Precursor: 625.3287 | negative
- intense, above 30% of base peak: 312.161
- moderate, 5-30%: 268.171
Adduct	[2M-H]-
Formula	C19H23NO3
Rdbe	9
Smiles	O=C(O)c1cccc(CC(=O)N2CC3CC4CC(C3)CC2C4)c1
Instrument	Bruker timsTOF Pro 2
Collision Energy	20/40/60 eV combined
Ccs	248.0
